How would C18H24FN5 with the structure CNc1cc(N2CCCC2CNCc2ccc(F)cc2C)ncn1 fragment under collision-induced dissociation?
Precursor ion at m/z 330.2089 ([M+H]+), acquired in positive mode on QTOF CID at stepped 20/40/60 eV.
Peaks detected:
{103.0551, 8.0} <C8H7+>,{109.0652, 6.0} <C5H7N3+>,{123.0617, 41.0} <C8H8F+>,{135.0683, 8.8} <C6H7N4+>,{150.0916, 11.6} <C7H10N4+>,{163.0989, 11.6} <C8H11N4+>,{191.1298, 26.6} <C10H15N4+>,{330.2101, 100.0} <C18H25FN5+>
